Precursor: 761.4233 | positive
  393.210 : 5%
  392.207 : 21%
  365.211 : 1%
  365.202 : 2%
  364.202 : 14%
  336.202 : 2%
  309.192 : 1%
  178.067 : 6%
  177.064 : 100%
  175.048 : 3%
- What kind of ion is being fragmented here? [2M+Na]+
- Neutral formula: C20H27N5O2
- Structure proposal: CN(C)C(=O)Cn1cc(C(=O)N2CCc3ccc(C(C)(C)C)cc3C2)nn1
- Instrument: Bruker timsTOF Pro 2
- Energy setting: 60 eV
- Collision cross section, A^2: 283.5
